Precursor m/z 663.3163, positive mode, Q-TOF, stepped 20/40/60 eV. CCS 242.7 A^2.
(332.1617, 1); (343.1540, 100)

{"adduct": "[2M+H]+", "formula": "C17H21N3O4", "precursor_ion": "C34H43N6O8+"}
